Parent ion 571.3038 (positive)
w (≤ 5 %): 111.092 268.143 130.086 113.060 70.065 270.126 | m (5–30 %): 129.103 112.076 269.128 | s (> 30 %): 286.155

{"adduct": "[2M+H]+", "neutral_mass": "285.1477", "formula": "C16H19N3O2", "precursor_ion": "C32H39N6O4+", "fragments": "286.155 C16H20N3O2+; 129.103 C6H13N2O+; 112.076 C6H10NO+", "smiles": "CC1NC(=O)CCC1NC(=O)CCc1ccc(C#N)cc1", "instrument": "Bruker timsTOF Pro 2", "collision_energy": "40 eV", "ccs": "226.0"}
